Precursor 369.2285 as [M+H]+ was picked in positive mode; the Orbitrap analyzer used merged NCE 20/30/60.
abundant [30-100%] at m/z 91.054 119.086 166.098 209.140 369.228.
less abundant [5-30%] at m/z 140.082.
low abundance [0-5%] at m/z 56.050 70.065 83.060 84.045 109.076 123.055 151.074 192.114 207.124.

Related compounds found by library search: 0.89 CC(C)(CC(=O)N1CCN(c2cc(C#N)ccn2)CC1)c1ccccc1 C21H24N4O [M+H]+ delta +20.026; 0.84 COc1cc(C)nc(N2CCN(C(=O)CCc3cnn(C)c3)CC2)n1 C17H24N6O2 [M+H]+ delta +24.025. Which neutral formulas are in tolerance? C21H28N4O2 (0.0 ppm), C21H36OS2 (+1.3 ppm), C18H32ClF3N2 (+1.7 ppm), C18H37FO2S2 (-1.8 ppm), C15H34Cl2N6 (-2.7 ppm); 21 CHNOPSFCl formulas within 5 ppm. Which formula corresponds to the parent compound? C21H28N4O2. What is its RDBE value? 10. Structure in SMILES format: COc1cc(C)nc(N2CCN(C(=O)CC(C)(C)c3ccccc3)CC2)n1.
